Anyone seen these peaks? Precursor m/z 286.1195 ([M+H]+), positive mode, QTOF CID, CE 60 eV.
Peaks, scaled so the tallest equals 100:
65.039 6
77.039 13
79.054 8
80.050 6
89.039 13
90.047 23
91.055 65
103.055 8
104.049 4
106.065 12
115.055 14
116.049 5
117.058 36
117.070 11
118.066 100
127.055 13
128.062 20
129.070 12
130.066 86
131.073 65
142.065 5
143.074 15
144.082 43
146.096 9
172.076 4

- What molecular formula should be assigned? C15H15N3O3
- Annotation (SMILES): O=C(O)C1CC(=O)N(c2cccc(Cn3cccn3)c2)C1
